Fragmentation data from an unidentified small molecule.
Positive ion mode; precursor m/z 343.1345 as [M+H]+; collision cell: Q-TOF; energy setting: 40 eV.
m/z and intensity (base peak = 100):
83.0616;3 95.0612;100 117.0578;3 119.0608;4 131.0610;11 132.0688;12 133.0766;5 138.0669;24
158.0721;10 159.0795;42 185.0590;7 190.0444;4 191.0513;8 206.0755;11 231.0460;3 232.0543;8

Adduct [M+H]+ -> M = 343.1345 - 1.0073 = 342.1272 Da
10 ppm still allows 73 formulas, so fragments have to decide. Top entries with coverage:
C13H19FN6O2S -0.6 ppm, 100%
C14H23N4O2PS -2.1 ppm, 100%
C16H18N6OS +2.8 ppm, 100%
C15H20ClFN4O2 +3.9 ppm, 100%
The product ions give C16H18N6OS and C13H19FN6O2S the same support; formula: C16H18N6OS (+2.8 ppm, RDBE 11).
Identify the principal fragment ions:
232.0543 C11H10N3OS+, loss of C5H9N3
206.0755 C10H12N3S+, loss of C6H7N3O
158.0721 C9H8N3+, loss of C7H11N3OS
138.0669 C6H8N3O+, loss of C10H11N3S
95.0612 C5H7N2+, loss of C11H12N4OS
Here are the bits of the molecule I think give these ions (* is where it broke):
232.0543 *C(=O)Nc1c(SC)cnn1-c1ccccc1
206.0755 *Nc1c(SC)cnn1-c1ccccc1
158.0721 *Nc1c(*)cnn1-c1ccccc1
138.0669 *C(=O)NCc1ccnn1C
We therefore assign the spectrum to CSc1cnn(-c2ccccc2)c1NC(=O)NCc1ccnn1C, a compound of formula C16H18N6OS.
